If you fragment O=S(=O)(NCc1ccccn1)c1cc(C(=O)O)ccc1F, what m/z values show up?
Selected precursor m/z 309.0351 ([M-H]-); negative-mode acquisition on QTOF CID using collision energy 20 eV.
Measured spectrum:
265.046 999
309.036 137
171.023 98
245.038 54
201.082 22
